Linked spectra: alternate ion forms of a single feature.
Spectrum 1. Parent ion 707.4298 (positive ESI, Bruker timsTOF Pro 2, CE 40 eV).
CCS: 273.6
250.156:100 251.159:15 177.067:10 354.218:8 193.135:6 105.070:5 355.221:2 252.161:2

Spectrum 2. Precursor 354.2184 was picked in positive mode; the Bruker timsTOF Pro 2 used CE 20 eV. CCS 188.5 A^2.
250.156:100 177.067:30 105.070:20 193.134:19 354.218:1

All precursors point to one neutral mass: 353.2113 from 707.4298 as [2M+H]+, 353.2111 from 354.2184 as [M+H]+.
formula	C21H27N3O2
fragments	from the [M+H]+ precursor, 250.156 C13H20N3O2+; 193.134 C11H17N2O+; 177.067 C9H9N2O2+; 105.070 C8H9+
smiles	CCN(CC)C(=O)c1cccc(NC(=O)CNC(C)c2ccccc2)c1
